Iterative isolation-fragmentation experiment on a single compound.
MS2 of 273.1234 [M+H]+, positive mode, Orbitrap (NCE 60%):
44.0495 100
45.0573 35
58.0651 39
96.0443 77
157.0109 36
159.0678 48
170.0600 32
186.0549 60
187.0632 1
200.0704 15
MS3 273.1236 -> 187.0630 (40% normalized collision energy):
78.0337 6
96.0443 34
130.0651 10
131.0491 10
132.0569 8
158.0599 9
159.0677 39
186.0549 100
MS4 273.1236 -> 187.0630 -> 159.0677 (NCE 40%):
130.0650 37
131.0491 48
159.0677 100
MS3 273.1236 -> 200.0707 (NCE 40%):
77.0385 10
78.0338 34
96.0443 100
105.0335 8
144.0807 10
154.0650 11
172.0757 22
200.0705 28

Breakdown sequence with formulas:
C15H17N2O3+ -(C4H8NO)-> C11H9NO2+ -(CO)-> C10H9NO+
C15H17N2O3+ -(C3H7NO)-> C12H10NO2+
1. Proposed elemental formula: C15H16N2O3
2. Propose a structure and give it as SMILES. CN(C)C(=O)COc1ccc(Oc2ccccn2)cc1
